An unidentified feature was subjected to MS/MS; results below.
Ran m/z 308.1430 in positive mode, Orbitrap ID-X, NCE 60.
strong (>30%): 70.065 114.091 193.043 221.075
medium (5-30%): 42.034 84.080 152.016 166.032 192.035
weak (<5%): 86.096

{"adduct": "[M+H]+", "neutral_mass": "307.1354", "precursor_ion": "C15H22N3O2S+", "fragments": "221.075 C11H13N2OS+; 193.043 C9H9N2OS+; 192.035 C9H8N2OS+; 166.032 C8H8NOS+; 114.091 C6H12NO+; 84.080 C5H10N+; 70.065 C4H8N+; 42.034 C2H4N+", "neutral_losses": "C4H9NO (morpholine) to 221.075", "formula": "C15H21N3O2S", "rdbe": "7", "groups": "tertiary amine; aniline nitrogen; benzene ring; morpholine; thiazole", "smiles": "CCOc1ccc2nc(NCCN3CCOCC3)sc2c1"}
